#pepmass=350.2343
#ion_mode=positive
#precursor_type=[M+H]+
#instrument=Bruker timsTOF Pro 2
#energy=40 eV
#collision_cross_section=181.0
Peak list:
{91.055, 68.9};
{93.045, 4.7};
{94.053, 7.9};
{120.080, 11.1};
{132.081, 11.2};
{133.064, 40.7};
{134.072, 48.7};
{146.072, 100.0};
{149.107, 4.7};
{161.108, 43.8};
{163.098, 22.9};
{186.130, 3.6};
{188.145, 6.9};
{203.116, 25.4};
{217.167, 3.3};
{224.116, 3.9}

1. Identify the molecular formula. C21H27N5
2. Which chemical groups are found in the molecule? secondary amine; tertiary amine; benzene ring; pyridine; pyrrolidine
3. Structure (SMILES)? CC1(C)CC(NCCc2nnc3ccccn23)CN1Cc1ccccc1
